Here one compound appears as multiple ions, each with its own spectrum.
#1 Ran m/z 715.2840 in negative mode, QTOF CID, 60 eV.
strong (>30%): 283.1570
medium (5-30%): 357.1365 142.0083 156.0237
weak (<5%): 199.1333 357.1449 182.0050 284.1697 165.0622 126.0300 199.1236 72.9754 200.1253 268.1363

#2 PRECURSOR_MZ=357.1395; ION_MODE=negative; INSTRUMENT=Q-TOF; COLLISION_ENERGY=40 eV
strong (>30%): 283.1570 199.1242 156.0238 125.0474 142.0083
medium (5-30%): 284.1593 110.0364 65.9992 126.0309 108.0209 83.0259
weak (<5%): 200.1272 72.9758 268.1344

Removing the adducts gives 358.1456 from 715.2840 as [2M-H]-, 358.1468 from 357.1395 as [M-H]-.
Formula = C18H22N4O2S
Fragments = from the [M-H]- precursor, 156.0238 C5H6N3OS-, 142.0083 C4H4N3OS-, 110.0364 C4H4N3O-, 108.0209 C4H2N3O-, 72.9758 C2HOS-
Smiles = CC(NC(=O)CSc1nc(N)cc(=O)[nH]1)c1ccc2c(c1)CCCC2
